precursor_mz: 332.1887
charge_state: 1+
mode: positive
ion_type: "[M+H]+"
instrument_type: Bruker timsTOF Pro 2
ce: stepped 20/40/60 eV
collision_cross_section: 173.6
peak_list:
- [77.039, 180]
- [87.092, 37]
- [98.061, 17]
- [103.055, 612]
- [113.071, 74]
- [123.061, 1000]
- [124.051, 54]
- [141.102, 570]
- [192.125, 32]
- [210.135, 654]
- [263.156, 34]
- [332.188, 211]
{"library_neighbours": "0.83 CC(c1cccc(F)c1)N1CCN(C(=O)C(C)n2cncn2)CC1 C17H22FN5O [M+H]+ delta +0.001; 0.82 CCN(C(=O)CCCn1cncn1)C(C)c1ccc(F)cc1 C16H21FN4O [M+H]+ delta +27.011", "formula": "C17H22FN5O", "precursor_ion": "C17H23FN5O+", "fragments": "210.135 C9H16N5O+; 123.061 C8H8F+; 103.055 C8H7+", "smiles": "CC(c1ccccc1F)N1CCN(C(=O)CCn2cncn2)CC1"}
